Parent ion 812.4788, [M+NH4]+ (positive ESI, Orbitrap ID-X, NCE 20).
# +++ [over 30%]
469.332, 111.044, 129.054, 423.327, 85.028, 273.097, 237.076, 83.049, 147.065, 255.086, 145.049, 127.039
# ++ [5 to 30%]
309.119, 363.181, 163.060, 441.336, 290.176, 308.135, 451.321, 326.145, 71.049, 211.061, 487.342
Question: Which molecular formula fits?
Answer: C42H66O14
Question: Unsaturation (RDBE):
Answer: 10
Question: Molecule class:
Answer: Prenol lipids / Terpene glycosides
Question: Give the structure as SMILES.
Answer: CC1CCC2(C(=O)O)CCC3(C(=O)O)C(=CCC4C5(C)CCC(OC6OC(C)C(OC7OC(CO)C(O)C(O)C7O)C(O)C6O)C(C)(C)C5CCC43C)C2C1C
